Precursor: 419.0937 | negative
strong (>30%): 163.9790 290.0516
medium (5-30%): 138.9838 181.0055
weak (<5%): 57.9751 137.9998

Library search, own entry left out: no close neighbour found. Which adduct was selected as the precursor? [M-H]-. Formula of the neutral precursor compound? C17H17FN6O4S. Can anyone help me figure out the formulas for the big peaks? 290.0516 C12H9FN5OS-. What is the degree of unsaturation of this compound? 12. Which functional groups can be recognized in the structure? carboxylic acid, amide, thioether, benzene ring, imidazole, pyrimidine, aryl fluoride. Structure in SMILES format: CC(=O)NC(CSc1nc2c(=O)[nH]c(N)nc2n1Cc1ccc(F)cc1)C(=O)O. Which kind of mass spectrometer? Orbitrap ID-X. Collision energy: merged NCE 15/20/60.
